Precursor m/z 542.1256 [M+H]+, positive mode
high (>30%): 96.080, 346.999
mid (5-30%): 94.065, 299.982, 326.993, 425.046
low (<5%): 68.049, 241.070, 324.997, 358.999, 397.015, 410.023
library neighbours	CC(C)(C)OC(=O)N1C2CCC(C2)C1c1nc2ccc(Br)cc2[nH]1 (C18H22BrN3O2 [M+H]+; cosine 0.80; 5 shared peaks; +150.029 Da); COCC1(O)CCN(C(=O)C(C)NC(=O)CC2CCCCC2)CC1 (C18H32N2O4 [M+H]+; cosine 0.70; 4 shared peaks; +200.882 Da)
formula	C27H26BrF2N3O2
fragments	425.046 C22H16BrF2N2+; 346.999 C16H10BrF2N2+; 326.993 C16H9BrFN2+; 96.080 C6H10N+; 94.065 C6H8N+
smiles	CC(C)(C)OC(=O)N1CC2(CC2)CC1c1ncc(-c2ccc3c(c2)C(F)(F)c2cc(Br)ccc2-3)[nH]1
instrument	Orbitrap ID-X
collision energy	60% (normalized)
